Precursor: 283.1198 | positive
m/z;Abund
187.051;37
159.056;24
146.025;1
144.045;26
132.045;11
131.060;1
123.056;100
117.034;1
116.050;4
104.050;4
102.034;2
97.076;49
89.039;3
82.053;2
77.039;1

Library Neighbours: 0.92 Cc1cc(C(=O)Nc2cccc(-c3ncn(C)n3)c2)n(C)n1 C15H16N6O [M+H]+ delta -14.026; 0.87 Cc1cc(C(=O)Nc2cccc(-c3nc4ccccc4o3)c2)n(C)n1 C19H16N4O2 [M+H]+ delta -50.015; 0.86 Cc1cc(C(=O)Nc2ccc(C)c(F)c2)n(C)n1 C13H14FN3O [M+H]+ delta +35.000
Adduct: [M+H]+
Candidate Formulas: C10H17F3N4S (-0.3 ppm), C15H14N4O2 (+3.0 ppm), C8H11FN10O (+8.5 ppm), C12H24ClO3P (-9.3 ppm); 27 CHNOPSFCl formulas within 10 ppm
Formula: C15H14N4O2
Fragments: 187.051 C10H7N2O2+; 159.056 C9H7N2O+; 144.045 C9H6NO+; 123.056 C6H7N2O+; 97.076 C5H9N2+
Smiles: c1c(NC(=O)c2cc(C)nn2C)cccc1-c1ncco1
Name: 1,3-dimethyl-N-[3-(1,3-oxazol-2-yl)phenyl]-1H-pyrazole-5-carboxamide
Instrument: Bruker timsTOF Pro 2
Collision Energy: 40 eV
Ccs: 171.2
